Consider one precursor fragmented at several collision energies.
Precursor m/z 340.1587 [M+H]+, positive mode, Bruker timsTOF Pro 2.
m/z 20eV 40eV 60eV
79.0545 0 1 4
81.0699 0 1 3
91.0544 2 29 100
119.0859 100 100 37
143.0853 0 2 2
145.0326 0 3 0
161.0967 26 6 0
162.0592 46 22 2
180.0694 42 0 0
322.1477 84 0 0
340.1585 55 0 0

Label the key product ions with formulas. 322.1477 C17H24NO3S+, 180.0694 C6H14NO3S+, 162.0592 C6H12NO2S+, 161.0967 C11H13O+, 119.0859 C9H11+. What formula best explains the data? C17H25NO4S. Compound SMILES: CC(C)(CC(=O)NCC1(O)CCS(=O)(=O)CC1)c1ccccc1.
